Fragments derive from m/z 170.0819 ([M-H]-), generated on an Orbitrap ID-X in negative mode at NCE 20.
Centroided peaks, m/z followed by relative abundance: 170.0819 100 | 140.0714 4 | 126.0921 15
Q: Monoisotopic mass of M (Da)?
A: 171.0895
Q: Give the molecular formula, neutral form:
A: C8H13NO3
Q: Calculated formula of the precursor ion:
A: C8H12NO3-
Q: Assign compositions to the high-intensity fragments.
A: 140.0714 C7H10NO2-; 126.0921 C7H12NO-
Q: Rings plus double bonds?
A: 3
Q: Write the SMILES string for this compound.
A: CC(C)N1CC(C(=O)O)CC1=O
